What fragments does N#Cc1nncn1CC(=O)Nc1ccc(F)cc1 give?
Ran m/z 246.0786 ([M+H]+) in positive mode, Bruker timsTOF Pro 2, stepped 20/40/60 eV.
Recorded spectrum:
strong (>30%): 124.0567 [C7H7FN+] 246.0794 [C11H9FN5O+]
medium (5-30%): 95.0302 [C6H4F+] 96.0381 [C6H5F+] 97.0454 [C6H6F+] 109.0459 [C7H6F+] 152.0515 [C8H7FNO+]
weak (<5%): 77.0392 83.0296 122.0396 [C7H5FN+] 187.0524 204.0767
Collision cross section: 160.8
